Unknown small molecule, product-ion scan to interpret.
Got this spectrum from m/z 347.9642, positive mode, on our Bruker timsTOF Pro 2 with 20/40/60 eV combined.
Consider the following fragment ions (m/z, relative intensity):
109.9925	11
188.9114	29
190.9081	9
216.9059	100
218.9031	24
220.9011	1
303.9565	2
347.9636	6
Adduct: [M+H]+
Formula: C12H11BrClNO4
Smiles: O=C(O)C1CN(C(=O)c2ccc(Br)cc2Cl)CCO1
